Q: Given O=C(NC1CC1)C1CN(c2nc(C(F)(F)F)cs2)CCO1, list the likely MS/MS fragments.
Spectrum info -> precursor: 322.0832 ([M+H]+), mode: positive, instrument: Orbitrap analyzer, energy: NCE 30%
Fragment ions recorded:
**dominant, > 30 %** 237.030
**intermediate, 5–30 %** 58.065 / 195.020 / 322.083
